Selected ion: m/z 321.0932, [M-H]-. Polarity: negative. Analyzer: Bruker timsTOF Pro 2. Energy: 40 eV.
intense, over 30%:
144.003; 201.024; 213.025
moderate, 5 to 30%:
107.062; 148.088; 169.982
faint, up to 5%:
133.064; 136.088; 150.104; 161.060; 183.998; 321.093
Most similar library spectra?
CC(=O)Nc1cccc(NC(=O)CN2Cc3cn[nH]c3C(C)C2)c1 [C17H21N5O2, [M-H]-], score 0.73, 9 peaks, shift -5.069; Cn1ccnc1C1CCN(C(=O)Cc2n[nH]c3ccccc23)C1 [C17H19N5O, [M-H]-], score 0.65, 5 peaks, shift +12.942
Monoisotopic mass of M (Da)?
322.0997
Which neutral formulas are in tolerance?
C17H20Cl2N2 (+0.4 ppm), C15H16ClFN4O (+2.5 ppm), C13H18N6S2 (-9.2 ppm); 68 CHNOPSFCl formulas within 10 ppm
Formula:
C15H16ClFN4O
Assigned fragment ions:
213.025 C9H7ClFN2O-, 201.024 C8H7ClFN2O-, 169.982 C7H2ClFNO-, 144.003 C6H4ClFN-, 107.062 C6H7N2-
Best-matching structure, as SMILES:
CC1CN(CC(=O)Nc2ccc(Cl)c(F)c2)Cc2c[nH]nc21
What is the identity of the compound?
N-(4-chloro-3-fluorophenyl)-2-{7-methyl-2H,4H,5H,6H,7H-pyrazolo[4,3-c]pyridin-5-yl}acetamide
